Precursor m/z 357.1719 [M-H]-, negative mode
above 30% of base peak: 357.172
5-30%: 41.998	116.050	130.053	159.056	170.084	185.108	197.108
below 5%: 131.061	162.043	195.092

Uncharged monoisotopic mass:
358.1794
Candidate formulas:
C22H22N4O (-0.5 ppm), C14H26N6O3S (+1.3 ppm), C13H31ClN4O3S (-3.8 ppm); 29 CHNOPSFCl formulas within 5 ppm
What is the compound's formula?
C22H22N4O
Fragment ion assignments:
197.108 C13H13N2-; 185.108 C12H13N2-; 159.056 C9H7N2O-; 130.053 C8H6N2-; 41.998 CNO-
The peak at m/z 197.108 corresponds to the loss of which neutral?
C9H8N2O
2D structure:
n1c(CC2CCN(C(=O)c3ccc(C#N)cc3C)CC2)[nH]c2ccccc12
What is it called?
4-{4-[(1H-1,3-benzodiazol-2-yl)methyl]piperidine-1-carbonyl}-3-methylbenzonitrile
Which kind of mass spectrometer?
Orbitrap ID-X
Which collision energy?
stepped or merged NCE 20/45/60
